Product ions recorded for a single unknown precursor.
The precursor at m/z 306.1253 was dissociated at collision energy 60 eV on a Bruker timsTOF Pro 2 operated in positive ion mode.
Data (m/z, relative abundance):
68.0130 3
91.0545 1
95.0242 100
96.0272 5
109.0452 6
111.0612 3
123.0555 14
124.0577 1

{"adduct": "[M+H]+", "neutral_mass": "305.1176", "precursor_ion": "C15H17FN3O3+", "diagnostic_ions": "109.0452 = fluorobenzyl", "formula": "C15H16FN3O3", "smiles": "CCn1cc(C(=O)NC(C(=O)O)c2ccc(F)c(C)c2)cn1", "name": "2-[(1-ethyl-1H-pyrazol-4-yl)formamido]-2-(4-fluoro-3-methylphenyl)acetic acid"}
